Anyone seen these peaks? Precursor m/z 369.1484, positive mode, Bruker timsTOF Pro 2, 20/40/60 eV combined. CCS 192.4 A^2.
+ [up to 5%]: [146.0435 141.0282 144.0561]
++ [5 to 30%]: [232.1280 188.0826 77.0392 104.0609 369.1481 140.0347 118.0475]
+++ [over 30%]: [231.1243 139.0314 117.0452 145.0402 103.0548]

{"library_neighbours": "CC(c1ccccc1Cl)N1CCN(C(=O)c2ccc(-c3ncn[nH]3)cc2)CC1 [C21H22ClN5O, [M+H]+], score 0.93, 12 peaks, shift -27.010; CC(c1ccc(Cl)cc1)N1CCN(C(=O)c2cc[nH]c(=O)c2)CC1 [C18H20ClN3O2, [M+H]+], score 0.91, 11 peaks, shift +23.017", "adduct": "[M+H]+", "neutral_mass": "368.1404", "candidate_formulas": "C16H22FN4O3P (-0.6 ppm), C20H21ClN4O (+2.0 ppm), C20H20F4O2 (+3.2 ppm), C13H15F3N10 (-6.0 ppm), C14H26Cl2N4O3 (+8.0 ppm); 99 CHNOPSFCl formulas within 10 ppm", "formula": "C20H21ClN4O", "fragments": "231.1243 C12H15N4O+; 188.0826 C10H10N3O+; 145.0402 C8H5N2O+; 139.0314 C8H8Cl+; 117.0452 C7H5N2+; 103.0548 C8H7+; 77.0392 C6H5+", "diagnostic_ions": "77.0392 = phenyl", "smiles": "CC(c1ccc(Cl)cc1)N1CCN(C(=O)c2ccc3cc[nH]c3n2)CC1"}
